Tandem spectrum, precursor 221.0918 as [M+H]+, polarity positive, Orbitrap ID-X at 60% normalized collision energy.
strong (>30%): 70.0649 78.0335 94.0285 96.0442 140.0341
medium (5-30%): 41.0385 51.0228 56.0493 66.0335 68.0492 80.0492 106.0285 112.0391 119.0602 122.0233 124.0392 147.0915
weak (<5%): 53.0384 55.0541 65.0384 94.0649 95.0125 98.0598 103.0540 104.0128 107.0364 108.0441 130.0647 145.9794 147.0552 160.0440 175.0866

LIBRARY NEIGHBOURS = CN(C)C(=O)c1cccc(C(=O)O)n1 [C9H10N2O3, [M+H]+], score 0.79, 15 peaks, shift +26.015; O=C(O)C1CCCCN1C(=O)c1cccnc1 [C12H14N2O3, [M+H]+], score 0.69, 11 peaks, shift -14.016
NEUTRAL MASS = 220.0848
CANDIDATE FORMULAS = C9H14F2N2S (-0.2 ppm), C11H12N2O3 (-1.2 ppm), C6H13ClN6O (+2.7 ppm); 4 CHNOPSFCl formulas within 5 ppm
FORMULA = C11H12N2O3
FRAGMENTS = 96.0442 C5H6NO+, 94.0285 C5H4NO+, 70.0649 C4H8N+
SMILES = O=C(O)c1cccc(C(=O)N2CCCC2)n1
